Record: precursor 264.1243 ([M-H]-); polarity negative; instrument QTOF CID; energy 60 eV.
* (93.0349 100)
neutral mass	265.1314
formula	C14H19NO4
fragments	93.0349 C6H5O-
smiles	CCOc1ccccc1C(=O)NC(C(=O)O)C(C)C
name	2-[(2-ethoxyphenyl)formamido]-3-methylbutanoic acid
